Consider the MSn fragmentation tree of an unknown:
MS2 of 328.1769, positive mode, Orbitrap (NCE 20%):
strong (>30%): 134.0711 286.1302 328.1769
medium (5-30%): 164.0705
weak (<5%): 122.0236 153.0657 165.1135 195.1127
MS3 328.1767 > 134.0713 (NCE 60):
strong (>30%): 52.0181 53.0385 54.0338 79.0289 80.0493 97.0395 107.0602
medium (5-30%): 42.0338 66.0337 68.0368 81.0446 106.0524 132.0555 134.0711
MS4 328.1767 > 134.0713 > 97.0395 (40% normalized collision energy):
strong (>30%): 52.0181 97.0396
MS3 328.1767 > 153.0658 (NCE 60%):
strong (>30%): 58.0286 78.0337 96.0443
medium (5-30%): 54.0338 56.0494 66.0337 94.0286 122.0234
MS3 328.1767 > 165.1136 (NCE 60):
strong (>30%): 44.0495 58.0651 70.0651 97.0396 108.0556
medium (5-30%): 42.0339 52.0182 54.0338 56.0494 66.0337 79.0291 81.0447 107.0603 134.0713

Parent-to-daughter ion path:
C17H22N5O2+ -(C10H14N2O2)-> C7H8N3+
C17H22N5O2+ -(C10H13N3)-> C7H9N2O2+
C17H22N5O2+ -(C9H9NO2)-> C8H13N4+
- What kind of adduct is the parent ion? [M+H]+
- Best-fit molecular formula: C17H21N5O2
- Resolved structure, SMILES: CC(C)Oc1ccc(C(=O)N(C)C2CN(c3cnccn3)C2)cn1
